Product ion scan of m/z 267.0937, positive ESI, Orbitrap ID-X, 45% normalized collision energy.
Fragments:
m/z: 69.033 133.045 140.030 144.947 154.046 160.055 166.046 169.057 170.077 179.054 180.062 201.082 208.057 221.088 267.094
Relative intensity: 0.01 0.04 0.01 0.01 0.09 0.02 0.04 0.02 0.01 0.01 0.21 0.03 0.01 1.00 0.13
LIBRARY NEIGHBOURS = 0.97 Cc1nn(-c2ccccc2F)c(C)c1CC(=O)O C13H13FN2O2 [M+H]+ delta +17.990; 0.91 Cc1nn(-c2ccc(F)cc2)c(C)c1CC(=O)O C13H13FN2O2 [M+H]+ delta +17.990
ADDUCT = [M+H]+
FORMULA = C13H12F2N2O2
FRAGMENTS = 221.088 C12H11F2N2+, 201.082 C12H10FN2+
NEUTRAL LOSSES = CH2O2 (formic acid (or H2O + CO)) to 221.088
SMILES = Cc1nn(-c2ccc(F)cc2F)c(C)c1CC(=O)O
